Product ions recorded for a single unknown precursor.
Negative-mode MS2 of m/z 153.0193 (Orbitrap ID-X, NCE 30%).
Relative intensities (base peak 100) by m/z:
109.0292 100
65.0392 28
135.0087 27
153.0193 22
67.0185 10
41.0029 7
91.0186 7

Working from [M-H]-: M = 153.0193 + 1.0073 = 154.0266 Da.
Within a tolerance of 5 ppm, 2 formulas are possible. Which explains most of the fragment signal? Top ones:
C7H6O4 -0.2 ppm, 100%
C5H8F2OS +1.2 ppm, 40%
In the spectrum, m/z 109.0292 is attributed to C6H5O2- from C7H6O4, which C5H8F2OS cannot reproduce.
With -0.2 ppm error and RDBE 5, C7H6O4 fits the fragments better than the alternatives.
Going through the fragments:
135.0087 C7H3O3-, loss of water (H2O)
109.0292 C6H5O2-, loss of carbon dioxide (CO2)
91.0186 C6H3O-, loss of CH2O3
65.0392 C5H5-, loss of C2O4
Fragment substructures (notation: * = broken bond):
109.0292 *c1c(O)cccc1O
What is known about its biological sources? Olea europaea
Answer: 2,6-DIHYDROXYBENZOIC ACID; C7H6O4; c1ccc(O)c(C(=O)O)c1O
